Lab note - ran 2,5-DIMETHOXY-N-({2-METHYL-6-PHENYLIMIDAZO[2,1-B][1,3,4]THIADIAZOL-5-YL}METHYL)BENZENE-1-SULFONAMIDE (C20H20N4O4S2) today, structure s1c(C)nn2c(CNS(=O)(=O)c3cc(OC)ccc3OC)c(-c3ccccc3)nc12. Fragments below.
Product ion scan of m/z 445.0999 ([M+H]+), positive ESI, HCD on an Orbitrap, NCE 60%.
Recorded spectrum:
mz=243.0698 relInt=27 id=C12H11N4S+ | mz=228.0590 relInt=63 id=C12H10N3S+ | mz=216.0591 relInt=16 id=C11H10N3S+ | mz=202.0432 relInt=36 id=C10H8N3S+ | mz=187.0322 relInt=100 | mz=175.0323 relInt=8 | mz=160.0215 relInt=3 | mz=146.0597 relInt=17 | mz=128.0493 relInt=8 | mz=117.0570 relInt=12 | mz=109.0645 relInt=6 id=C7H9O+ | mz=99.0009 relInt=4
